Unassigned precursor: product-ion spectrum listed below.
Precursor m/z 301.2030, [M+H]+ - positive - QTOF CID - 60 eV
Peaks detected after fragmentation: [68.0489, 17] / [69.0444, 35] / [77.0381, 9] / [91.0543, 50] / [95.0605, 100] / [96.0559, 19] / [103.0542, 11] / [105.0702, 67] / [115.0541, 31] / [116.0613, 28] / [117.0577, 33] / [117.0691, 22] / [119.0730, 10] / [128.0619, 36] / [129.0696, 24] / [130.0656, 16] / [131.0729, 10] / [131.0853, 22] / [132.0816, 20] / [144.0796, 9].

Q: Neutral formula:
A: C17H24N4O
Q: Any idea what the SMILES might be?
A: c1cc(C(CNC(=O)C(C)n2ccnc2)N(C)C)ccc1C
Q: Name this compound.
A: N-[2-(dimethylamino)-2-(4-methylphenyl)ethyl]-2-(1H-imidazol-1-yl)propanamide
